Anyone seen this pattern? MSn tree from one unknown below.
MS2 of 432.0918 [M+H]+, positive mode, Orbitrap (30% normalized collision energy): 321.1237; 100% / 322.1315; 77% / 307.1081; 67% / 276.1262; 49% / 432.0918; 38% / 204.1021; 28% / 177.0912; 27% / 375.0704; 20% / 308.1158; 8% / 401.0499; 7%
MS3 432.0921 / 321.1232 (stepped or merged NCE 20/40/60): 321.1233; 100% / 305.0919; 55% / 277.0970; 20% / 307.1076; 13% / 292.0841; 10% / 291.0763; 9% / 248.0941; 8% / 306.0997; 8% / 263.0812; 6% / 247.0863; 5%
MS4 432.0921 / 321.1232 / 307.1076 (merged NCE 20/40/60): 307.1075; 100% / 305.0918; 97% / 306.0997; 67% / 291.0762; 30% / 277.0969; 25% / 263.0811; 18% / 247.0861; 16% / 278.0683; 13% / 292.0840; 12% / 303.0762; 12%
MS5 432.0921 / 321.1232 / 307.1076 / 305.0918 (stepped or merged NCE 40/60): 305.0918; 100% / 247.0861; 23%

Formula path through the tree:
C20H23BrN3O3+, minus CH6BrN gives C19H17N2O3+, minus CH2 gives C18H15N2O3+, minus H2 gives C18H13N2O3+
formula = C20H22BrN3O3
smiles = CNC(=O)N1N=C(c2ccc(Br)cc2)c2cc(OC)c(OC)cc2CC1C
name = (R)-1-(4-Bromophenyl)-7,8-dimethoxy-N,4-dimethyl-4,5-dihydro-3H-benzo[d][1,2]diazepine-3-carboxamide
